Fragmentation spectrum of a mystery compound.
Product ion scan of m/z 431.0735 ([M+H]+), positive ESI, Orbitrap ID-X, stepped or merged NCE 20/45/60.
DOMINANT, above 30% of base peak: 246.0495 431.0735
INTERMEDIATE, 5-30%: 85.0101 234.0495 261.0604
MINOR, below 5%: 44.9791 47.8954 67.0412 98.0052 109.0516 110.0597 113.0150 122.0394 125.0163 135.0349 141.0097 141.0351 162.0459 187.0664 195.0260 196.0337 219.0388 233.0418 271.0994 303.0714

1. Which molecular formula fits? C20H16ClFN4O2S
2. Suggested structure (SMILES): O=C(COc1ccc(Cl)cc1)NCCc1csc2nc(-c3ccc(F)cc3)nn12
